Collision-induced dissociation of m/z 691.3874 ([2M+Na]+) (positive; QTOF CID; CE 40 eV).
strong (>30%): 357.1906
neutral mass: 334.2005
formula: C17H26N4O3
rdbe: 7
